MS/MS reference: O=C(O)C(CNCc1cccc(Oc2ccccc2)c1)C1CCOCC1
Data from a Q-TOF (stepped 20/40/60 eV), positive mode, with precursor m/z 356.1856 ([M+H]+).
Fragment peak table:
> 30 %:
183.081 [C13H11O+],356.186 [C21H26NO4+]
5–30 %:
129.070,153.070 [C12H9+],154.078 [C12H10+],155.086 [C12H11+],165.070 [C13H9+],168.057 [C12H8O+],182.073 [C13H10O+],212.107 [C14H14NO+]
≤ 5 %:
115.055,127.055,128.062,181.065 [C13H9O+]
CCS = 189.2
